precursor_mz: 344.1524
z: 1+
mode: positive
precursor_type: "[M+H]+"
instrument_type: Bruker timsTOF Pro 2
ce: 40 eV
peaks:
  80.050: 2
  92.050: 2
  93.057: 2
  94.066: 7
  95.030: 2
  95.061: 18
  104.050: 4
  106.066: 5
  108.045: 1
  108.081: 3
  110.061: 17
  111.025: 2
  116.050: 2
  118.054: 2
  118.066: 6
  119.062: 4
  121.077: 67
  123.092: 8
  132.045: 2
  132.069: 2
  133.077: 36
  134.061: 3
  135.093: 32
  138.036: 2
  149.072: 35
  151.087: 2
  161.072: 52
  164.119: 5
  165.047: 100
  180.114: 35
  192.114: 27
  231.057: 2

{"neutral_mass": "343.1445", "candidate_formulas": "C17H18FN5O2 (+2.0 ppm), C14H24F3NO3S (+6.5 ppm), C13H24ClF2N3O3 (-6.7 ppm), C16H26ClN3OS (-9.9 ppm); 51 CHNOPSFCl formulas within 10 ppm", "formula": "C17H18FN5O2", "precursor_ion": "C17H19FN5O2+", "name": "(4S,5R)-4-{[(5-fluoro-1,3-benzoxazol-2-yl)amino]methyl}-1-methyl-5-(1-methyl-1H-pyrazol-4-yl)pyrrolidin-2-one", "smiles": "CN1C(=O)CC(CNc2nc3cc(F)ccc3o2)C1c1cnn(C)c1"}
